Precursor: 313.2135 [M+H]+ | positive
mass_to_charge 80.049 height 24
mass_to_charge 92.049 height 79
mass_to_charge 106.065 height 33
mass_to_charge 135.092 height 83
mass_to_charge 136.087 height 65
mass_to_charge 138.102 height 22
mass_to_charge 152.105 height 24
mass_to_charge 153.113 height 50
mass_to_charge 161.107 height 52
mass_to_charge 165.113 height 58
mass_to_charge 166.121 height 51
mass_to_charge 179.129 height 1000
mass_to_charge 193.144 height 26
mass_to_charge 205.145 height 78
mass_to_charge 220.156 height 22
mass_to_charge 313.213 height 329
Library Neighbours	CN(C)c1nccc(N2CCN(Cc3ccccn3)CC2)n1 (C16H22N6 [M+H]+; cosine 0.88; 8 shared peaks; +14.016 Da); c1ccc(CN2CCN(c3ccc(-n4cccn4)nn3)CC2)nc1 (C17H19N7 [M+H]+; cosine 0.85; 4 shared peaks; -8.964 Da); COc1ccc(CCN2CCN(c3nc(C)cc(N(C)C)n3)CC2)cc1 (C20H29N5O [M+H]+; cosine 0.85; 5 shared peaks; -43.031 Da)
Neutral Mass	312.2062
Candidate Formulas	C17H24N6 (-0.1 ppm), C13H29FN2O5 (+0.6 ppm), C9H28N8O2S (+2.0 ppm), C14H25FN6O (-3.7 ppm), C16H28F4O (-4.5 ppm); 8 CHNOPSFCl formulas within 5 ppm
Formula	C17H24N6
Fragments	205.145 C11H17N4+; 179.129 C9H15N4+; 166.121 C8H14N4+; 165.113 C8H13N4+; 161.107 C10H13N2+; 136.087 C7H10N3+; 135.092 C8H11N2+; 92.049 C6H6N+
Smiles	Cc1cc(N2CCN(Cc3ccncc3)CC2)nc(N(C)C)n1
Instrument	Orbitrap ID-X
Collision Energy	45% (normalized)
